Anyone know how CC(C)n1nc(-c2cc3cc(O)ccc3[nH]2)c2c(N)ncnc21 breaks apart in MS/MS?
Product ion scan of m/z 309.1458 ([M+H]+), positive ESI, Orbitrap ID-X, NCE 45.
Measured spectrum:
222.077:2 C12H8N5+
239.104:5 C12H11N6+
240.088:3
249.088:5 C13H9N6+
250.072:7 C13H8N5O+
267.099:100 C13H11N6O+
309.146:5 C16H17N6O+
